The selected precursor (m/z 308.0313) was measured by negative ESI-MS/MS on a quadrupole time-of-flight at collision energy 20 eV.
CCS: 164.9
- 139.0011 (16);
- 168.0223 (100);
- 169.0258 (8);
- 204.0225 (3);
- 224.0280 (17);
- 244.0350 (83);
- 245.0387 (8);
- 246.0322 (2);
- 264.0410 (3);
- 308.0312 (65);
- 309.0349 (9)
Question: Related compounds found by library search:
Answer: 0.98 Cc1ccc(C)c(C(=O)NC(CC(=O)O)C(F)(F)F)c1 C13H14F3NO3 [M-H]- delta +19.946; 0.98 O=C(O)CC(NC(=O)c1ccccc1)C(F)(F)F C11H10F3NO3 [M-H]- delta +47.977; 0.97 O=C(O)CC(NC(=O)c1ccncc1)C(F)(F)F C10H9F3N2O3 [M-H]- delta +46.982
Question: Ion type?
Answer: [M-H]-
Question: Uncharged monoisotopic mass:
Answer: 309.0380
Question: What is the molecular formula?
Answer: C12H11ClF3NO3
Question: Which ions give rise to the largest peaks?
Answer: 244.0350 C11H9ClF2NO-; 224.0280 C11H8ClFNO-; 204.0225 C11H7ClNO-; 168.0223 C8H7ClNO-; 139.0011 C4H2F3O2-
Question: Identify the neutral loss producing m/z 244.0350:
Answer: CHFO2
Question: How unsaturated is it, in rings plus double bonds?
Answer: 6
Question: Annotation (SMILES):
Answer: Cc1ccc(C(=O)NC(CC(=O)O)C(F)(F)F)cc1Cl
Question: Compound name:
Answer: 3-[(3-chloro-4-methylphenyl)formamido]-4,4,4-trifluorobutanoic acid
